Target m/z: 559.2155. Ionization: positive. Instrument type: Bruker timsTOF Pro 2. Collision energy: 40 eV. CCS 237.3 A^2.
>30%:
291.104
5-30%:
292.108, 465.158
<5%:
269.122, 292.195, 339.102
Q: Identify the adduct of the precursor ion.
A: [2M+Na]+
Q: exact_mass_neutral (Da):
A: 268.1133
Q: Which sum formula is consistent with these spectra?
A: C14H20O3S
